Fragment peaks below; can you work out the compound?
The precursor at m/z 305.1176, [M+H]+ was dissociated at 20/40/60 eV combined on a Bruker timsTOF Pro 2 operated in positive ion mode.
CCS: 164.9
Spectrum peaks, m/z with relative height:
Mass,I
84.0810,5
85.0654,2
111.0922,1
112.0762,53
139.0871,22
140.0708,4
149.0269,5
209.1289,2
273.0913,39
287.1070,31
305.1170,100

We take [M+H]+, so the intact neutral weighs 305.1176 - 1.0073 = 304.1103 Da.
Of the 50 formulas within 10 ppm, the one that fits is C12H20N2O5S (+3.4 ppm, RDBE 4).
Annotated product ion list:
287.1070 C12H19N2O4S+, loss of water (H2O)
273.0913 C11H17N2O4S+, loss of methanol (CH4O)
149.0269 C5H9O3S+, loss of C7H12N2O2
140.0708 C7H10NO2+, loss of C5H11NO3S
139.0871 C7H11N2O+, loss of C5H10O4S
112.0762 C6H10NO+, loss of C6H11NO4S
84.0810 C5H10N+, loss of C7H11NO5S
So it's CC1(C(=O)NC2CS(=O)(=O)CC2OC)CCN(C)C1=O, which fits C12H20N2O5S.
